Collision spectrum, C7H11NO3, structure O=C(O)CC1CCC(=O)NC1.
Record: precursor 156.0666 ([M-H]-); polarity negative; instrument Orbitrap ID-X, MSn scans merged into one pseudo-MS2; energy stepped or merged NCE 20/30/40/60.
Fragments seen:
Product m/z	I	Ion
156.0662	1.00	C7H10NO3-
112.0765	1.00	C6H10NO-
41.9982	0.27	CNO-
110.0608	0.26	C6H8NO-
81.0342	0.06	C5H5O-
82.0659	0.05	C5H8N-
93.0342	0.03	C6H5O-
82.0293	0.03	C4H4NO-
70.0293	0.02	C3H4NO-
81.0218	0.02	C4H3NO-
